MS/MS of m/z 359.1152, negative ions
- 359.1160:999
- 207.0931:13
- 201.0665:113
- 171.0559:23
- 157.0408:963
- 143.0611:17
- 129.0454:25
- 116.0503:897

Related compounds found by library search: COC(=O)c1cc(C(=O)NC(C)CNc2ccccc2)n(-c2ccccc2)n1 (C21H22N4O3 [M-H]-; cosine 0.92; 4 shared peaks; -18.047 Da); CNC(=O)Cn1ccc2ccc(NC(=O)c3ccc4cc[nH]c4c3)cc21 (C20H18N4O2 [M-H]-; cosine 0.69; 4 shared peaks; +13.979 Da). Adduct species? [M-H]-. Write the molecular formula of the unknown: C20H16N4O3. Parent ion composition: C20H15N4O3-. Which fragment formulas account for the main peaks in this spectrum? 201.0665 C11H9N2O2-, 157.0408 C9H5N2O-, 116.0503 C8H6N-. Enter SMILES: COC(=O)c1cc(C(=O)Nc2ccc3[nH]ccc3c2)n(-c2ccccc2)n1. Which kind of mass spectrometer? Bruker timsTOF Pro 2. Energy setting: 20/40/60 eV combined. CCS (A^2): 195.2.
